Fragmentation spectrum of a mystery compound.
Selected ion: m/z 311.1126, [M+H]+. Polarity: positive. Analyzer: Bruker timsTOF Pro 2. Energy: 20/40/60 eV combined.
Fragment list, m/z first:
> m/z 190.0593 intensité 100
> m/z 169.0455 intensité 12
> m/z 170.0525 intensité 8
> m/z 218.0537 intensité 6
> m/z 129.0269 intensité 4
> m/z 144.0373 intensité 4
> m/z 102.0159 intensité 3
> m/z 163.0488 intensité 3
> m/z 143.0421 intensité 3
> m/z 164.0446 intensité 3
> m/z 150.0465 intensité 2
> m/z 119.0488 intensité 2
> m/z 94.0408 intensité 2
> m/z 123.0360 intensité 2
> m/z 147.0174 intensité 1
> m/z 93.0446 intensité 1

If [M+H]+ is correct, the neutral compound is 311.1126 - 1.0073 = 310.1053 Da.
Of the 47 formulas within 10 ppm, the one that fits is C14H13F3N4O (+3.8 ppm, RDBE 9).
Consistent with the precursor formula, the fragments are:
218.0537 C8H7F3N3O+, loss of C6H7N
190.0593 C7H7F3N3+, loss of C7H7NO
170.0525 C7H6F2N3+, loss of C7H8FNO
164.0446 C5H5F3N3+, loss of C9H9NO
144.0373 C5H4F2N3+, loss of C9H10FNO
Substructure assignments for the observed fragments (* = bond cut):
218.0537 *C(=O)C(C)Nc1nccc(C(F)(F)F)n1
190.0593 *C(C)Nc1nccc(C(F)(F)F)n1
164.0446 *Nc1nccc(C(F)(F)F)n1
ID: c1(NC(C)C(=O)Nc2ccccc2)nccc(C(F)(F)F)n1  FORMULA: C14H13F3N4O
Isomers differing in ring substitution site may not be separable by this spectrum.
